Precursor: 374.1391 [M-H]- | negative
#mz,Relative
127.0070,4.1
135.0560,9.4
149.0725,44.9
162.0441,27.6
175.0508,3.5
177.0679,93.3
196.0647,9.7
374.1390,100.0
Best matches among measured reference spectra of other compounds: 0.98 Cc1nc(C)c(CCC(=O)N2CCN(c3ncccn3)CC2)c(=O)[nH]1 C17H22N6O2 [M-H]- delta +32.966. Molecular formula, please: C18H22ClN5O2. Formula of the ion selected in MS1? C18H21ClN5O2-. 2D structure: Cc1nc(C)c(CCC(=O)N2CCN(c3ccc(Cl)cn3)CC2)c(=O)[nH]1. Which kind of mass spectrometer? Bruker timsTOF Pro 2. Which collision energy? stepped 20/40/60 eV. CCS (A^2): 189.5.
